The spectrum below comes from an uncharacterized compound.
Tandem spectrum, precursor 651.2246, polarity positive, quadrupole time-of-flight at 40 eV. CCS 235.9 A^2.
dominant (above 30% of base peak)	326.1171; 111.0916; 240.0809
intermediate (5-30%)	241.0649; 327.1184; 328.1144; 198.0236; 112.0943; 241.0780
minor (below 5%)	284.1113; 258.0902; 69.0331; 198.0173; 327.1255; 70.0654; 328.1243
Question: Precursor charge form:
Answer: [2M+H]+
Question: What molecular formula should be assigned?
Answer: C14H19N3O4S
Question: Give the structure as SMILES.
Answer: CNS(=O)(=O)c1ccc(C(=O)N2CCNC(=O)CC2C)cc1
